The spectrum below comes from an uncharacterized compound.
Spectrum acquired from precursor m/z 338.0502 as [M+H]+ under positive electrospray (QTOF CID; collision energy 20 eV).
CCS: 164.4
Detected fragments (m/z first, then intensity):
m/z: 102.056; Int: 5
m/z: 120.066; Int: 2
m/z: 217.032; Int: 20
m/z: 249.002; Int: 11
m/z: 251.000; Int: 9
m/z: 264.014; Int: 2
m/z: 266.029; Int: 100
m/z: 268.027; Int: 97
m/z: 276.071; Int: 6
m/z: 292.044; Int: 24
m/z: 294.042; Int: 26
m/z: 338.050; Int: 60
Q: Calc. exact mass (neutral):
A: 337.0426
Q: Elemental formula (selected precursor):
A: C14H17BrN3O2+
Q: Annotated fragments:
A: 292.044 C13H15BrN3+; 266.029 C11H13BrN3+; 249.002 C11H10BrN2+; 102.056 C4H8NO2+
Q: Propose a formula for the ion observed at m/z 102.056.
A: C4H8NO2+
Q: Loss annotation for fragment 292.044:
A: CH2O2
Q: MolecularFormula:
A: C14H16BrN3O2
Q: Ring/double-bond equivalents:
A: 8
Q: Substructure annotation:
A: amide; alcohol; aniline nitrogen; nitrile; benzene ring; piperazine; aryl bromide
Q: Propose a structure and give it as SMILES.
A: CC(O)C(=O)N1CCN(c2ccc(Br)cc2C#N)CC1
Q: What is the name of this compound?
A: 5-bromo-2-[4-(2-hydroxypropanoyl)piperazin-1-yl]benzonitrile
